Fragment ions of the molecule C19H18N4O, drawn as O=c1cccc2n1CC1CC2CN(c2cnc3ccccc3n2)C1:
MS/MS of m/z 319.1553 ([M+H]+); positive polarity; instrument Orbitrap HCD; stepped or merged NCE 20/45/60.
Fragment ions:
Peak m/z;Int.
129.0445;2
131.0601;30
132.0805;2
147.0550;4
160.0754;29
172.0868;58
319.1552;100
